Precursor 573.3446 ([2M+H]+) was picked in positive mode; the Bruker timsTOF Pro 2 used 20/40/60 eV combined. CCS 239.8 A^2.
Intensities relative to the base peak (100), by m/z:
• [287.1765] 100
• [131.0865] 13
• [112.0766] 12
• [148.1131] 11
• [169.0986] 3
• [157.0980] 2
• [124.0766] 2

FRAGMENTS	287.1765 C17H23N2O2+, 169.0986 C8H13N2O2+, 148.1131 C10H14N+, 131.0865 C10H11+, 112.0766 C6H10NO+
FORMULA	C17H22N2O2
GROUPS	amide; lactam; benzene ring
NAME	7-(2-benzylazetidine-1-carbonyl)azepan-2-one
SMILES	O=C1CCCCC(C(=O)N2CCC2Cc2ccccc2)N1
